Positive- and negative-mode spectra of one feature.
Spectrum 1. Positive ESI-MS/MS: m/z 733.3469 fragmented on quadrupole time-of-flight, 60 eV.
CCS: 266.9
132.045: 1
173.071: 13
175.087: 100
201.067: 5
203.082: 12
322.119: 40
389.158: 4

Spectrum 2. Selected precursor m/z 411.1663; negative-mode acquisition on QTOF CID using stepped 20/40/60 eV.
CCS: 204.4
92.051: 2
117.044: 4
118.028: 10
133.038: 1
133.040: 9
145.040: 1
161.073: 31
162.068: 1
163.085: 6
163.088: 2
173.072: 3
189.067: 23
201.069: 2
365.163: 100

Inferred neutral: 366.1698 from 733.3469 as [2M+H]+, 366.1681 from 411.1663 as [M+HCOO]-
1. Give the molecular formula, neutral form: C20H22N4O3
2. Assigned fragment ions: from the [2M+H]+ precursor, 322.119 C18H16N3O3+; 203.082 C11H11N2O2+; 201.067 C11H9N2O2+; 175.087 C10H11N2O+; 173.071 C10H9N2O+
3. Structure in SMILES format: CCNC(=O)c1cccc(NC(=O)Cn2c(=O)n(CC)c3ccccc32)c1
